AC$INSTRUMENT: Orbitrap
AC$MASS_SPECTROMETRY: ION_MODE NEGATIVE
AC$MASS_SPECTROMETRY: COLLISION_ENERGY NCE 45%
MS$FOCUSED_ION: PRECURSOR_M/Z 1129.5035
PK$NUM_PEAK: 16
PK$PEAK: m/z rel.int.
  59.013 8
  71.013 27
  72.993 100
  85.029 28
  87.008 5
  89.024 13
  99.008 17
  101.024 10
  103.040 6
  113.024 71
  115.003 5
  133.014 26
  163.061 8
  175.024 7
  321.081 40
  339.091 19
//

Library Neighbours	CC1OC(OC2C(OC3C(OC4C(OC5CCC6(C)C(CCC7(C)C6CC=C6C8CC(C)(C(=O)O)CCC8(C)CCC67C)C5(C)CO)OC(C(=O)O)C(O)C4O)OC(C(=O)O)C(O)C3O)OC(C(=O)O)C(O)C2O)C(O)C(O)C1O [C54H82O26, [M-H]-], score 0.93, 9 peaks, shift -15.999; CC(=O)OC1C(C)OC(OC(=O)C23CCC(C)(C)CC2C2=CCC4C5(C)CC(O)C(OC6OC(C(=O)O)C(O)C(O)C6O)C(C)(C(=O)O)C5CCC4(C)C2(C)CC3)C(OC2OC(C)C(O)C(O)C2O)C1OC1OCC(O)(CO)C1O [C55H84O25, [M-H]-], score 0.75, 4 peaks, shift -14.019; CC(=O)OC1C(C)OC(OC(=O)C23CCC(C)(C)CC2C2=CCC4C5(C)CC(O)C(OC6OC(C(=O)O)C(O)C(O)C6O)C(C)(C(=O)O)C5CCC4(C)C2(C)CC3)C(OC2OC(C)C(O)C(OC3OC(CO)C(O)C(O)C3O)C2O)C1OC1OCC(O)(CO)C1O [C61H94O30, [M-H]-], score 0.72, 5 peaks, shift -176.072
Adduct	[M-H]-
Formula	C54H82O25
Precursor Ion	C54H81O25-
Fragments	321.081 C12H17O10-; 113.024 C5H5O3-; 72.993 C2HO3-
Class	Terpene glycosides
Smiles	OC(=O)C1OC(OC2CCC3(C)C(CCC4(C)C3CC=C3C5CC(C)(C(=O)O)CCC5(C)CCC34C)C2(C)C)C(OC2OC(C(=O)O)C(O)C(O)C2OC2OC(C(=O)O)C(O)C(O)C2OC2OC(C)C(O)C(O)C2O)C(O)C1O
